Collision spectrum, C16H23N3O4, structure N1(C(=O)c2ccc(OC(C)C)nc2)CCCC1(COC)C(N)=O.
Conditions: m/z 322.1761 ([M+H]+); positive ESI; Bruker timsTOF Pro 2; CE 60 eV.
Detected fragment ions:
m/e: 66.0340, 67.0413, 70.0288, 77.0259, 78.0342, 80.0498, 82.0651, 85.0649, 86.0596, 94.0288, 95.0363, 96.0440, 106.0285, 110.0603, 113.0713, 114.0917, 122.0240, 124.0397
intensity: 0.07, 0.03, 0.03, 0.03, 0.06, 0.05, 0.34, 0.05, 0.03, 0.44, 0.20, 0.09, 0.04, 0.02, 0.07, 0.52, 1.00, 0.10
